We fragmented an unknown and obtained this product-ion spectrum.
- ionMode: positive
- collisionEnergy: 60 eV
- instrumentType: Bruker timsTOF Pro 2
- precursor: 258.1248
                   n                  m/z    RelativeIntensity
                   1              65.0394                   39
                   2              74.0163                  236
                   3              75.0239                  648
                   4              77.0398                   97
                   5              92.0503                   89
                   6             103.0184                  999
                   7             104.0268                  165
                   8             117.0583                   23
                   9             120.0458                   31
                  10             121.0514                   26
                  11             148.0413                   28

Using [M+H]+, the arithmetic 258.1248 - 1.0073 gives 257.1175 Da for M.
Searched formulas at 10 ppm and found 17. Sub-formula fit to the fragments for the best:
C7H15N9S +1.6 ppm, 99%
C14H15N3O2 +4.3 ppm, 99%
C9H13F2N7 -9.8 ppm, 99%
Fragments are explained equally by C14H15N3O2 and C7H15N9S; identified formula C14H15N3O2 (+4.3 ppm, RDBE 9).
Annotated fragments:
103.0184 C7H3O+, loss of C7H13N3O
92.0503 C6H6N+, loss of C8H10N2O2
77.0398 C6H5+, loss of C8H11N3O2; phenyl
75.0239 C6H3+, loss of C8H13N3O2
74.0163 C6H2+, loss of C8H14N3O2
Conclusion: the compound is C1CCCC1NC(=O)c1ccc(-c2ncno2)cc1, formula C14H15N3O2.
